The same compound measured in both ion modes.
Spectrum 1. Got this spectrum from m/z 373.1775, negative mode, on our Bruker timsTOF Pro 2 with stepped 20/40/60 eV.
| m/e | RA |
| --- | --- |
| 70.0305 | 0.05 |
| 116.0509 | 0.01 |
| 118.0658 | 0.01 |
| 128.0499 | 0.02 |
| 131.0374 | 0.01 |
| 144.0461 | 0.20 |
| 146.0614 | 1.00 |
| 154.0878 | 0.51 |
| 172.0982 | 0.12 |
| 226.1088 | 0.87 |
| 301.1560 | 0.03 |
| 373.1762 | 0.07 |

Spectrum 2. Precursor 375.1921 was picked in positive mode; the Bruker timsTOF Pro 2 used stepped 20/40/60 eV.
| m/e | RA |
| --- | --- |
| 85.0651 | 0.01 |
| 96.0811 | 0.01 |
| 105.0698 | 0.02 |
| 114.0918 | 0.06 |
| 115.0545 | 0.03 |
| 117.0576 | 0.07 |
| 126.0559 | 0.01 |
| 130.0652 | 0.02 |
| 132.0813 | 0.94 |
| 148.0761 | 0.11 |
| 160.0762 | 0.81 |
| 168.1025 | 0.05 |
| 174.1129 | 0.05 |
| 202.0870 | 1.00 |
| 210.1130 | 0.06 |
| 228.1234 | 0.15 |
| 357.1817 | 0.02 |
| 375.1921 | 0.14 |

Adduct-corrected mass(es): 374.1848 from 373.1775 as [M-H]-; 374.1848 from 375.1921 as [M+H]+.
formula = C20H26N2O5
fragments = from the [M-H]- precursor, 226.1088 C11H16NO4-; 172.0982 C8H14NO3-; 154.0878 C8H12NO2-; 146.0614 C9H8NO-; 144.0461 C9H6NO-
smiles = O=C(O)CCN(CC1CCCO1)C(=O)CCN1C(=O)CCc2ccccc21
